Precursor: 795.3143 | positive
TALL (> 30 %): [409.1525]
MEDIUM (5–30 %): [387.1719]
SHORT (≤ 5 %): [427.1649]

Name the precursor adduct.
[2M+Na]+
Neutral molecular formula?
C24H22N2O3
Write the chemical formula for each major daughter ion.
409.1525 C24H22N2NaO3+
Instrument:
Bruker timsTOF Pro 2
Which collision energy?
20 eV
Collision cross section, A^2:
263.2
